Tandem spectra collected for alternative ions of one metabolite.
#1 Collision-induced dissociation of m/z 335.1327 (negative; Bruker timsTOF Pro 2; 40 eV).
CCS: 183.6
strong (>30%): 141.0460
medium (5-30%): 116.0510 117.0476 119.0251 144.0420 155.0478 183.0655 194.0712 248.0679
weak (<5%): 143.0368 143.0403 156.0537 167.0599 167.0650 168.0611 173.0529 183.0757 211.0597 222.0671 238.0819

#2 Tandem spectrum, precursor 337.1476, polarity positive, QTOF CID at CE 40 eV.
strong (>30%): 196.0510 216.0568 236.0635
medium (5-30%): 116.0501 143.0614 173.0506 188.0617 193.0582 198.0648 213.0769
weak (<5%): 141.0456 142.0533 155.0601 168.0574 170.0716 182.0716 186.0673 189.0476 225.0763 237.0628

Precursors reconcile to 336.1400 from 335.1327 as [M-H]-, 336.1403 from 337.1476 as [M+H]+.
formula: C16H18F2N4O2
fragments: from the [M+H]+ precursor, 236.0635 C11H8F2N3O+, 216.0568 C11H7FN3O+, 213.0769 C11H9N4O+, 196.0510 C11H6N3O+, 193.0582 C10H7F2N2+
smiles: CCOC1CN(C(=O)Nc2cnn(-c3ccccc3)c2C(F)F)C1
